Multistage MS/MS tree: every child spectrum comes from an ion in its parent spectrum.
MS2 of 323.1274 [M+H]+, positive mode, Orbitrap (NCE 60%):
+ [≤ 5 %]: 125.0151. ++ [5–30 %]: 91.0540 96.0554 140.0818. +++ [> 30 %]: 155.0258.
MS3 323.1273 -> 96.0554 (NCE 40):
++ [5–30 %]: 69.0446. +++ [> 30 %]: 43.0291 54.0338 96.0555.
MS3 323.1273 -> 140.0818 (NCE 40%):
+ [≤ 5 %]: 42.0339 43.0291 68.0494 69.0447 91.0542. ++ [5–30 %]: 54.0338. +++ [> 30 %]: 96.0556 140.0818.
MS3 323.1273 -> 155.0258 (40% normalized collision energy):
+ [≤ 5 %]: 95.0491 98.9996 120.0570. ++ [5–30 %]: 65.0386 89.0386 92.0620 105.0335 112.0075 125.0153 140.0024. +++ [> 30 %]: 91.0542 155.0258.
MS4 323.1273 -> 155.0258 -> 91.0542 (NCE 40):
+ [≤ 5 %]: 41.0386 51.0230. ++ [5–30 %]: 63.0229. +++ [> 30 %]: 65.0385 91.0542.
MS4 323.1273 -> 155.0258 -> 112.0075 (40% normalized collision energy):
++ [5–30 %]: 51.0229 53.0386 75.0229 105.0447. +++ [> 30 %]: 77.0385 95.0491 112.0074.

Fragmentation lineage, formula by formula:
C15H20ClN4O2+ -(C11H14ClNO2)-> C4H6N3+
C15H20ClN4O2+ -(C9H10ClNO)-> C6H10N3O+
C15H20ClN4O2+ -(C7H12N4O)-> C8H8ClO+ -(CHClO)-> C7H7+
C15H20ClN4O2+ -(C7H12N4O)-> C8H8ClO+ -(C2H3O)-> C6H5Cl+
1. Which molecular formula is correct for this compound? C15H19ClN4O2
2. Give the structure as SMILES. COc1ccc(CNCc2nnc3n2CCOCC3)c(Cl)c1
